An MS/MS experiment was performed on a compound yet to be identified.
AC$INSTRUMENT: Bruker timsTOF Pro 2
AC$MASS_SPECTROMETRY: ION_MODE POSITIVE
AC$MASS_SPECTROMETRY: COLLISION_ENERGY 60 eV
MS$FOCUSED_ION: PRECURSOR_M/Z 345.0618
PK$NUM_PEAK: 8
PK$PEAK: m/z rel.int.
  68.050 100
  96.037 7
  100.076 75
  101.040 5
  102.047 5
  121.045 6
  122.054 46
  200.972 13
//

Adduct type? [M+H]+
Molecular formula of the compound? C14H18BrFN2O2
SMILES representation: N1CC(OC)CC1C(=O)NCCc1cc(Br)ccc1F
